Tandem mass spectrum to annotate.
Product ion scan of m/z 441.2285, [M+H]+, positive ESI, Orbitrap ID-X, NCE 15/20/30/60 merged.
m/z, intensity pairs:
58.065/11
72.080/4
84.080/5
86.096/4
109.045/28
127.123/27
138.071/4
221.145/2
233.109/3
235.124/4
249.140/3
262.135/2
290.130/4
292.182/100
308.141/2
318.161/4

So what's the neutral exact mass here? 440.2224. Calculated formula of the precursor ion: C24H30FN4O3+. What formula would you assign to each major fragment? 292.182 C16H23FN3O+; 127.123 C7H15N2+; 109.045 C7H6F+. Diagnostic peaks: 109.045 = fluorobenzyl. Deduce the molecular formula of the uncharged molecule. C24H29FN4O3. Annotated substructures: lactam, methoxy, tertiary amine, urea, benzene ring, aryl fluoride. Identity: 4-{1-[(4-FLUOROPHENYL)METHYL]-2-OXOPYRROLIDIN-3-YL}-N-(4-METHOXYPHENYL)-1,4-DIAZEPANE-1-CARBOXAMIDE. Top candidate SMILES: N1(C(=O)Nc2ccc(OC)cc2)CCCN(C2CCN(Cc3ccc(F)cc3)C2=O)CC1.
